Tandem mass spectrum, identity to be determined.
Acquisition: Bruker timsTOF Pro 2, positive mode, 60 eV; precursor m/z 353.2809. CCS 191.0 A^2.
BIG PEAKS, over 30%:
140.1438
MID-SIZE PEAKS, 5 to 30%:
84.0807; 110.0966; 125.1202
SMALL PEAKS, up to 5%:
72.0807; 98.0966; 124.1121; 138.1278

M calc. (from [M+H]+): 353.2809 - 1.0073 = 352.2736 Da
Candidates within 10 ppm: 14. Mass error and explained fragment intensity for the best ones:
C13H36N8OS +1.0 ppm, 88%
C20H36N2O3 +2.9 ppm, 100%
C18H38F2N2S +3.5 ppm, 88%
C18H33FN6 -4.1 ppm, 100%
C14H37N6O2P +5.9 ppm, 88%
No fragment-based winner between C20H36N2O3 and C18H33FN6; C20H36N2O3 is assigned (+2.9 ppm, RDBE 4).
Peak-by-peak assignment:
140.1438 C9H18N+, loss of C11H19NO3
125.1202 C8H15N+, loss of C12H22NO3
110.0966 C7H12N+, loss of C13H25NO3
84.0807 C5H10N+, loss of C15H27NO3; tetrahydropyridinium (piperidine type)
Suggested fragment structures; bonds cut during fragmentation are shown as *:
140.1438 *C(C(C)C)N1CCCCC1
84.0807 *N1CCCCC1
Formula C20H36N2O3 - structure CCOC1CC(NC(=O)C(C(C)C)N2CCCCC2)C12CCOCC2.
